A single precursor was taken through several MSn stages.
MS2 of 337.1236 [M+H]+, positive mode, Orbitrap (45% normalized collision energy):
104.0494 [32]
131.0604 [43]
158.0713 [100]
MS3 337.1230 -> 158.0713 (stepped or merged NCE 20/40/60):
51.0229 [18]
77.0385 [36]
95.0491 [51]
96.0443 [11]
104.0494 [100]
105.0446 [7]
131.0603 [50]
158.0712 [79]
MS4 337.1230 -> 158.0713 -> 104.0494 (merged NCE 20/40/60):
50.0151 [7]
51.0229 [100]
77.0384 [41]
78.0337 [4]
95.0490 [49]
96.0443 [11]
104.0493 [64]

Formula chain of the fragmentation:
C17H17N6S+ -(C8H9N3S)-> C9H8N3+ -(C2H2N2)-> C7H6N+
FORMULA	C17H16N6S
SMILES	CCc1cc2c(NCc3ccc(-n4cncn4)cc3)ncnc2s1
